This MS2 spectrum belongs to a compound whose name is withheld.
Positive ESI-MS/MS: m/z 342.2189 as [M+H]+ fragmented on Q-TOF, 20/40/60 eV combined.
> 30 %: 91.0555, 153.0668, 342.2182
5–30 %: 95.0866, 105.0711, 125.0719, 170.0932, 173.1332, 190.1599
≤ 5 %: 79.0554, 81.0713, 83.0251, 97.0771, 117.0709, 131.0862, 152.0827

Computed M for [M+H]+: 342.2189 - 1.0073 = 341.2116
Formula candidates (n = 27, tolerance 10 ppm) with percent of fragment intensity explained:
C17H28FN3O3 +0.5 ppm, 100%
C13H27N9S +1.8 ppm, 96%
C20H27N3O2 +3.8 ppm, 100%
C17H31N3O2S -6.1 ppm, 100%
C13H24FN9O +8.3 ppm, 100%
Coverage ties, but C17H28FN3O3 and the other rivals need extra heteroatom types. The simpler C20H27N3O2 is right (+3.8 ppm; RDBE 9).
Proposed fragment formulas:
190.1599 C13H20N+, loss of C7H8N2O2
173.1332 C13H17+, loss of C7H11N3O2
170.0932 C7H12N3O2+, loss of C13H16
153.0668 C7H9N2O2+, loss of C13H19N
125.0719 C6H9N2O+, loss of C14H19NO
105.0711 C8H9+, loss of C12H19N3O2
91.0555 C7H7+, loss of C13H21N3O2; benzyl/tropylium
Suggested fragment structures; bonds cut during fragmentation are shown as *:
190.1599 *NC(Cc1ccccc1)C1CCCC1
173.1332 *C(Cc1ccccc1)C1CCCC1
170.0932 *NC(=O)CCCc1nc(C)no1
153.0668 *C(=O)CCCc1nc(C)no1
Note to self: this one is Cc1noc(CCCC(=O)NC(Cc2ccccc2)C2CCCC2)n1, C20H27N3O2.
